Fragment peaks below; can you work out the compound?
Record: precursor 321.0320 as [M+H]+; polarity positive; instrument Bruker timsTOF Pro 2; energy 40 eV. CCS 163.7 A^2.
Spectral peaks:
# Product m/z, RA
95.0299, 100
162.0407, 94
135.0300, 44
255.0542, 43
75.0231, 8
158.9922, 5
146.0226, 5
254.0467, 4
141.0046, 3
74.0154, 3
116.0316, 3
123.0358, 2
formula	C12H8F4N2O2S
name	3-fluoro-N-[4-(trifluoromethyl)pyridin-2-yl]benzene-1-sulfonamide
smiles	O=S(=O)(Nc1cc(C(F)(F)F)ccn1)c1cccc(F)c1
